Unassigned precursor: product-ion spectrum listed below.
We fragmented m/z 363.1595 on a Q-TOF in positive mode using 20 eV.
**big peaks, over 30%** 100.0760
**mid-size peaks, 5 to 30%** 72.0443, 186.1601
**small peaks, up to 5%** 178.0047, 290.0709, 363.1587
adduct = [M+H]+
precursor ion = C18H24ClN4O2+
fragments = 186.1601 C9H20N3O+; 100.0760 C5H10NO+; 72.0443 C3H6NO+
formula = C18H23ClN4O2
groups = amide, urea, benzene ring, indole, piperazine, aryl chloride
smiles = CCN(CC)C(=O)N1CCN(C(=O)c2cc3cc(Cl)ccc3[nH]2)CC1
